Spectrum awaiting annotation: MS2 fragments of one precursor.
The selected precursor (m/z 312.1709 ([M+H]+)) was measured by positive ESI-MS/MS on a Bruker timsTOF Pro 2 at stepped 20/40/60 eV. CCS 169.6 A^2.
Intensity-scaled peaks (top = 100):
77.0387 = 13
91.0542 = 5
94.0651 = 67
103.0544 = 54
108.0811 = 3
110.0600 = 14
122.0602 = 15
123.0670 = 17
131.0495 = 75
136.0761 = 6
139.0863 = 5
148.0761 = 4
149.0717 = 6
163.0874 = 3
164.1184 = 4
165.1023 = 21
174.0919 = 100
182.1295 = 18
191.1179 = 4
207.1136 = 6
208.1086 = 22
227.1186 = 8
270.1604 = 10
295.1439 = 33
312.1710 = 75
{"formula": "C18H21N3O2", "smiles": "c1(C2CC(=O)NCCN2Cc2ccn(C)c(=O)c2)ccccc1", "name": "1-[(1-methyl-2-oxo-1,2-dihydropyridin-4-yl)methyl]-7-phenyl-1,4-diazepan-5-one"}
